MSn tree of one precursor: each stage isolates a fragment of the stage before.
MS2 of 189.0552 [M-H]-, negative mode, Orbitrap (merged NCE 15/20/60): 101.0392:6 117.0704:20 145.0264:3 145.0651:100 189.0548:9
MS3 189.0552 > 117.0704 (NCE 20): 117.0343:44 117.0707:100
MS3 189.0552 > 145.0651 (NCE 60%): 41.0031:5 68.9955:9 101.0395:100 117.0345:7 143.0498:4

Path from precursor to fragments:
C11H9O3- -(C2O3)-> C9H9-
C11H9O3- -(CO2)-> C10H9O-
{"formula": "C11H10O3", "smiles": "CCc1c(C(=O)O)oc2ccccc12"}
